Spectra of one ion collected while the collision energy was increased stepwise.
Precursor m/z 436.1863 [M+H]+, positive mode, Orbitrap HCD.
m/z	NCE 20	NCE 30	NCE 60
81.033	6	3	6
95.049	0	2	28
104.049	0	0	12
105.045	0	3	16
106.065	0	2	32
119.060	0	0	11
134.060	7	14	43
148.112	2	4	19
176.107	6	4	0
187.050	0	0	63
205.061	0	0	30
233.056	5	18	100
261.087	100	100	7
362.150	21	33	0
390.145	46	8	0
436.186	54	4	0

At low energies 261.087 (C13H13N2O4+) dominates the spectrum; 233.056 (C11H9N2O4+) does so at high energies.
Fragments: 390.145 C22H20N3O4+, 362.150 C21H20N3O3+, 261.087 C13H13N2O4+, 233.056 C11H9N2O4+, 205.061 C10H9N2O3+, 187.050 C10H7N2O2+, 148.112 C10H14N+, 134.060 C8H8NO+
Formula: C24H25N3O5
Smiles: CCOC(=O)c1nn(-c2ccccc2)c(=O)cc1OCC(=O)Nc1ccc(C(C)C)cc1
